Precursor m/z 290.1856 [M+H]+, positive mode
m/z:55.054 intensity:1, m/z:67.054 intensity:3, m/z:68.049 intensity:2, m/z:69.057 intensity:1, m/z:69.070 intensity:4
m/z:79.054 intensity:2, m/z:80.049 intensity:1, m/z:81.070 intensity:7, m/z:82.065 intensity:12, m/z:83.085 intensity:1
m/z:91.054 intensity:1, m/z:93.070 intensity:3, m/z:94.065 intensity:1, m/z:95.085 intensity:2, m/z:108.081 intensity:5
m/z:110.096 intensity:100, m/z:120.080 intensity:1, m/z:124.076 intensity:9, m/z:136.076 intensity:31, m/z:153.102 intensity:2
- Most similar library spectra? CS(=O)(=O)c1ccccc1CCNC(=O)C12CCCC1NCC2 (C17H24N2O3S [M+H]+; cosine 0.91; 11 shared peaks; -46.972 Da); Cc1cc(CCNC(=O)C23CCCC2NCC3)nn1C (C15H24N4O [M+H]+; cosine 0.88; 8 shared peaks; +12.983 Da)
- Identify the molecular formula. C16H23N3O2
- Key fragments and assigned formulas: 136.076 C8H10NO+, 124.076 C7H10NO+, 110.096 C7H12N+, 82.065 C5H8N+, 81.070 C6H9+
- Inferred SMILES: COc1cc(CCNC(=O)C23CCCC2NCC3)ccn1
- Which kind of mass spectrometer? Orbitrap ID-X
- CE: 60% (normalized)
